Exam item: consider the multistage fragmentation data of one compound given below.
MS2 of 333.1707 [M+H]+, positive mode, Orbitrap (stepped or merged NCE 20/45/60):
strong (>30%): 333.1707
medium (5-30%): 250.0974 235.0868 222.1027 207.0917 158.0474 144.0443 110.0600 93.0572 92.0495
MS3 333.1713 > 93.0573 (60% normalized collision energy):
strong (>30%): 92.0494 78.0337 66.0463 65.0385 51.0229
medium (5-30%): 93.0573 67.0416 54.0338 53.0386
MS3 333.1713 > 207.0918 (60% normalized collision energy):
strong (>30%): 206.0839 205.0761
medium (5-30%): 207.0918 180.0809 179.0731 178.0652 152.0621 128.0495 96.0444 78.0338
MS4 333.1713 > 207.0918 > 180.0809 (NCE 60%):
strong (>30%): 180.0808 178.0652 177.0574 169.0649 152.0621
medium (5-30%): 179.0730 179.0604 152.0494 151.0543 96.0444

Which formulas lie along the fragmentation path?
C20H21N4O+ -(C14H14N3O)-> C6H7N+
C20H21N4O+ -(C6H10N2O)-> C14H11N2+ -(CHN)-> C13H10N+
Deduce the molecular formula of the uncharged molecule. C20H20N4O. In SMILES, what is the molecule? c1ccc2cc(-c3nnc(CCCC)o3)n(Cc3ccccn3)c2c1.
